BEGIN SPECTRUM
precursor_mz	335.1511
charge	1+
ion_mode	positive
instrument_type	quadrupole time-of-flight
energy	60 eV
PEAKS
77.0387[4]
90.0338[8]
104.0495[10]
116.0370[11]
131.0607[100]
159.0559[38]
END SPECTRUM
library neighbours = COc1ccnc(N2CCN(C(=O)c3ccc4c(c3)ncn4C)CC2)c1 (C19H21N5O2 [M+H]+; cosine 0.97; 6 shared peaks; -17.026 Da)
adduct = [M+H]+
formula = C19H18N4O2
fragments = 159.0559 C9H7N2O+, 131.0607 C8H7N2+, 116.0370 C7H4N2+, 104.0495 C7H6N+, 90.0338 C6H4N+, 77.0387 C6H5+
diagnostic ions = 77.0387 = phenyl
groups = amide, lactam, benzene ring, piperazine, imidazole
smiles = Cn1cnc2cc(C(=O)N3CCN(c4ccccc4)C(=O)C3)ccc21
